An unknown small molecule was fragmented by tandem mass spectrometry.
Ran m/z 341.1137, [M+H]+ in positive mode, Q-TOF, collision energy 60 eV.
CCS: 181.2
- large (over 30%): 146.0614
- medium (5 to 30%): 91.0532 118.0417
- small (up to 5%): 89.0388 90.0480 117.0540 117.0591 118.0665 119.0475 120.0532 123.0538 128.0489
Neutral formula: C18H16N2O5. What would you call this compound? 2-{3-[2-(1-oxo-2,3-dihydro-1H-isoindol-2-yl)acetamido]phenoxy}acetic acid. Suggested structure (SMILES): O=C(O)COc1cccc(NC(=O)CN2Cc3ccccc3C2=O)c1.
